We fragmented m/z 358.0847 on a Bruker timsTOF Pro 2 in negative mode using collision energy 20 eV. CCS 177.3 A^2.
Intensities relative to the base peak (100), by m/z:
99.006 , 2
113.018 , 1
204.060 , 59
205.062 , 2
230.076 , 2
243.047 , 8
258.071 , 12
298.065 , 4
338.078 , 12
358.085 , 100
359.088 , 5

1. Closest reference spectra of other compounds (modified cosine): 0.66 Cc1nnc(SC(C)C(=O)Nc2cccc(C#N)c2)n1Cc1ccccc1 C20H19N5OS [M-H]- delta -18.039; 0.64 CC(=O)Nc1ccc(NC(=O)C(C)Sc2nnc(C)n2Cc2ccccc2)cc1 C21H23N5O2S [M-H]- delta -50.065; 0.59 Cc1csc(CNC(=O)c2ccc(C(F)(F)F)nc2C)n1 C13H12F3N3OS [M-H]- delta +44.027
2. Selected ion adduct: [M-H]-
3. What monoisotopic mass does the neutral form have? 359.0915
4. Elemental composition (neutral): C15H16F3N3O2S
5. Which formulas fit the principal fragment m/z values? 338.078 C15H14F2N3O2S-; 298.065 C15H12N3O2S-; 258.071 C13H12N3OS-; 204.060 C10H10N3S-
6. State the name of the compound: N-{2-[(1-methyl-1H-imidazol-2-yl)sulfanyl]phenyl}-2-(2,2,2-trifluoroethoxy)propanamide
7. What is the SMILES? CC(OCC(F)(F)F)C(=O)Nc1ccccc1Sc1nccn1C
